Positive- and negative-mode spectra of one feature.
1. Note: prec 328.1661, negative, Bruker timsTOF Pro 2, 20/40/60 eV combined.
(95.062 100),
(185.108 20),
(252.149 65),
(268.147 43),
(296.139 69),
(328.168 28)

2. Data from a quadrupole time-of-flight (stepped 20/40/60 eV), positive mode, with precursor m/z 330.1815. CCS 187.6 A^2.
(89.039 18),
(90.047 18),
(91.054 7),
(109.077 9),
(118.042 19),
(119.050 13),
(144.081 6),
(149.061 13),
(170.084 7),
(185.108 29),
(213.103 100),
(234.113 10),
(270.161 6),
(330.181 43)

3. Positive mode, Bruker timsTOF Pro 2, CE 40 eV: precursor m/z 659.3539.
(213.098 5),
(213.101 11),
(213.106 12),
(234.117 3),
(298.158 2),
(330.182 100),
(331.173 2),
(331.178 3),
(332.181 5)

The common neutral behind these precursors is 329.1734 from 328.1661 as [M-H]-, 329.1742 from 330.1815 as [M+H]+, 329.1733 from 659.3539 as [2M+H]+.
FORMULA	C18H23N3O3
FRAGMENTS	from the [M-H]- precursor, 296.139 C17H18N3O2-, 268.147 C16H18N3O-, 252.149 C16H18N3-, 185.108 C12H13N2-, 95.062 C5H7N2-
NAME	methyl 2-({3-[(3,5-dimethyl-1H-pyrazol-1-yl)methyl]phenyl}formamido)-2-methylpropanoate
SMILES	COC(=O)C(C)(C)NC(=O)c1cccc(Cn2nc(C)cc2C)c1
